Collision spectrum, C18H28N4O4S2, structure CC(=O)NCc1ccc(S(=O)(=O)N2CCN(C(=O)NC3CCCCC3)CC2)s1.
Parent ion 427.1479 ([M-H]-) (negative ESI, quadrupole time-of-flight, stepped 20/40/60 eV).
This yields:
major (>30%) | 302.064 [C11H16N3O3S2-]
moderate (5-30%) | 85.076 [C4H9N2-] 146.958 [C4H3O2S2-] 150.043 152.019 [C7H6NOS-] 154.037 231.033 302.076 427.150 [C18H27N4O4S2-]
minor (<5%) | 149.037 231.021
